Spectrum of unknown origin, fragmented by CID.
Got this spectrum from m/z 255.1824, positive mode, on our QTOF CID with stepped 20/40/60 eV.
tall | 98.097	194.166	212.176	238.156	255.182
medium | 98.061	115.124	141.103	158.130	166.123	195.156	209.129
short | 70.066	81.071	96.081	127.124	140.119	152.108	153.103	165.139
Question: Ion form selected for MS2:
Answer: [M+H]+
Question: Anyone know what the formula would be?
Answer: C12H22N4O2
Question: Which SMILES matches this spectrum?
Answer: NC(=O)NCC1CCCCN1C(=O)C1CCNC1
